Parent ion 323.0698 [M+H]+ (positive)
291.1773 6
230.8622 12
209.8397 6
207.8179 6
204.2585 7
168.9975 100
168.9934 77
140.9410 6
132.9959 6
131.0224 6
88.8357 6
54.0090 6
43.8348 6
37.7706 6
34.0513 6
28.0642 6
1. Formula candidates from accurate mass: C14H14N2O5S (+0.6 ppm), C17H13F3OS (-4.3 ppm), C8H19ClN2O7S (+7.4 ppm), C9H18Cl2F2N4S (+8.7 ppm); 96 CHNOPSFCl formulas within 10 ppm
2. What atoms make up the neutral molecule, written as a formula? C14H14N2O5S
3. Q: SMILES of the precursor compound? COC(=O)c1ccc(C(=O)N(C2CC2)C2CC(=O)NC2=O)s1
4. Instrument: Bruker timsTOF Pro 2
5. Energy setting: 40 eV
6. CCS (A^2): 247.1
